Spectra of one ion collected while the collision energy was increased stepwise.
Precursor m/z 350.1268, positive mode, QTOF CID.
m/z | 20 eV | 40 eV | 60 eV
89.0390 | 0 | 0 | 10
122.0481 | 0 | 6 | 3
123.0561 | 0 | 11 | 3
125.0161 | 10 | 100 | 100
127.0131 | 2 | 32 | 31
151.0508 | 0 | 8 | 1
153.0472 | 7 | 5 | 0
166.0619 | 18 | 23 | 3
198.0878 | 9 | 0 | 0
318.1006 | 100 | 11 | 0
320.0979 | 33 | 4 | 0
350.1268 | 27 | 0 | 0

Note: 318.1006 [C16H17ClN3O2+] is the top peak at low CE, replaced by 125.0161 [C7H6Cl+] once the energy is high.
ADDUCT	[M+H]+
FRAGMENTS	318.1006 C16H17ClN3O2+, 166.0619 C7H8N3O2+, 125.0161 C7H6Cl+, 123.0561 C6H7N2O+
FORMULA	C17H20ClN3O3
SMILES	COCCn1nc(C(=O)NC(C)Cc2cccc(Cl)c2)ccc1=O
